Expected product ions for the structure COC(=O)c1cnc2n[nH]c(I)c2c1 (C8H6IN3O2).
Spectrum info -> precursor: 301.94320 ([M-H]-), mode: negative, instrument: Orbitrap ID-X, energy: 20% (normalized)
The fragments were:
116.02470/5
126.90435/4
131.04799/5
144.01939/3
174.02998/17
175.03775/8
301.94186/100
